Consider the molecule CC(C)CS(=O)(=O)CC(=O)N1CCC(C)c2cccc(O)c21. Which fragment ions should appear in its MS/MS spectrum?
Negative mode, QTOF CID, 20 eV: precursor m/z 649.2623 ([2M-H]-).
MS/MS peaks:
strong (>30%): 324.129
medium (5-30%): 161.028
weak (<5%): 135.046
CCS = 248.4
